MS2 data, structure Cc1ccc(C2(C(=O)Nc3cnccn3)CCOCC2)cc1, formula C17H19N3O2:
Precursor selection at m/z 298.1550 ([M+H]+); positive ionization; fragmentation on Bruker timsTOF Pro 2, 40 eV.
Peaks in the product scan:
strong (>30%): 145.1015 131.0860 119.0859 117.0702 105.0701 96.0559
medium (5-30%): 175.1121 157.1013 147.0806 142.0775 130.0776 129.0706 115.0544 91.0545 83.0495 69.0450
